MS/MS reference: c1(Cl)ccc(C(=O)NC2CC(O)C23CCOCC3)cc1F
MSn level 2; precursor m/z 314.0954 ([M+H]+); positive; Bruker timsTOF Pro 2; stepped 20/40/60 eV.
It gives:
mz:77.039 ab:5 / mz:79.055 ab:3 / mz:91.055 ab:2 / mz:93.071 ab:7 / mz:95.086 ab:3 "C7H11+" / mz:105.070 ab:12 / mz:108.984 ab:9 "C6H2Cl+" / mz:123.081 ab:18 "C8H11O+" / mz:128.990 ab:50 "C6H3ClF+" / mz:156.986 ab:100 "C7H3ClFO+" / mz:174.012 ab:11 "C7H6ClFNO+" / mz:266.075 ab:4 "C14H14ClFNO+" / mz:296.086 ab:11 "C15H16ClFNO2+" / mz:314.096 ab:14 "C15H18ClFNO3+"
